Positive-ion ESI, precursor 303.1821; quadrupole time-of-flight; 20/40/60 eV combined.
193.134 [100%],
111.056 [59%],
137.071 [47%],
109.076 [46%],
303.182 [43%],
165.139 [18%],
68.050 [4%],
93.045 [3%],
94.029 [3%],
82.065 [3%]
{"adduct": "[M+H]+", "neutral_mass": "302.1743", "candidate_formulas": "C16H22N4O2 (+1.8 ppm), C16H30OS2 (+3.4 ppm), C11H23ClN8 (+4.6 ppm); 16 CHNOPSFCl formulas within 10 ppm", "formula": "C16H22N4O2", "fragments": "193.134 C11H17N2O+; 137.071 C7H9N2O+; 111.056 C5H7N2O+", "smiles": "CC(C)Cn1nc(C)c(CC(=O)Nc2ncccc2O)c1C"}
